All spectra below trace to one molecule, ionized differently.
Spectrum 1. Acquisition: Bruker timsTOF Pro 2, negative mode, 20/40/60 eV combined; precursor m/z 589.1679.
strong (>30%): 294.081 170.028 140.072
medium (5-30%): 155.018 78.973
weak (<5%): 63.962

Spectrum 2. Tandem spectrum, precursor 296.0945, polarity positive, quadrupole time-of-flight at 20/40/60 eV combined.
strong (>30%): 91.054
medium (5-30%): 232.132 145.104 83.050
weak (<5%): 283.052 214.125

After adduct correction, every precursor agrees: 295.0876 from 589.1679 as [2M-H]-, 295.0872 from 296.0945 as [M+H]+.
{"formula": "C14H17NO4S", "fragments": "from the [2M-H]- precursor, 294.081 C14H16NO4S-, 170.028 C7H8NO2S-, 155.018 C7H7O2S-, 140.072 C7H10NO2-, 78.973 HNO2S-", "name": "(1RS,1'RS&,2RS,2'RS&)-2'-(phenylmethanesulfonamido)-[1,1'-bi(cyclopropane)]-2-carboxylic acid", "smiles": "c1ccccc1CS(=O)(=O)NC1CC1C1CC1C(=O)O"}
